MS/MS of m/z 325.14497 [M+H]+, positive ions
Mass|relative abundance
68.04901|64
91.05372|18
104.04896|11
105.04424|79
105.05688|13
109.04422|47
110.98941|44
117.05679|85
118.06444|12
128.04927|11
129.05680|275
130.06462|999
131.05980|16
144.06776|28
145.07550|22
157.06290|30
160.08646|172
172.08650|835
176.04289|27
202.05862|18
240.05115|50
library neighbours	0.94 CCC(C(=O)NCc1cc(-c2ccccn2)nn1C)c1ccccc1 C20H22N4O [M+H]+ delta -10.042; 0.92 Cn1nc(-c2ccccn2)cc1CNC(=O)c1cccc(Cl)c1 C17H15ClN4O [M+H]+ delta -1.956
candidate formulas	C13H17F5N4 (+1.1 ppm), C18H25FS2 (-1.5 ppm), C18H17FN4O (-2.9 ppm), C12H25ClN4O2S (-3.0 ppm), C15H26F2OS2 (-5.0 ppm); 22 CHNOPSFCl formulas within 5 ppm
formula	C18H17FN4O
precursor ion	C18H18FN4O+
fragments	172.08650 C10H10N3+; 160.08646 C9H10N3+; 130.06462 C9H8N+; 109.04422 C7H6F+
smiles	Cn1nc(-c2ccccn2)cc1CNC(=O)Cc1ccc(F)cc1
instrument	Orbitrap ID-X
collision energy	NCE 60%
